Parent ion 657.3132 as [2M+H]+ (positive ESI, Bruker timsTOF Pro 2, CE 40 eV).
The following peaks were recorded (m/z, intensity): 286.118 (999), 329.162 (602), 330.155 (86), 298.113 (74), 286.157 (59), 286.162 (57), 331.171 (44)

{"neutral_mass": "328.1535", "formula": "C17H20N4O3", "precursor_ion": "C34H41N8O6+", "fragments": "329.162 C17H21N4O3+, 286.118 C15H16N3O3+", "groups": "amide; lactam; methoxy; benzene ring; pyrazole", "smiles": "c1cc(NC(=O)C2CN(C)C(=O)c3ccccc32)nn1CCOC", "name": "N-[1-(2-methoxyethyl)-1H-pyrazol-3-yl]-2-methyl-1-oxo-1,2,3,4-tetrahydroisoquinoline-4-carboxamide"}
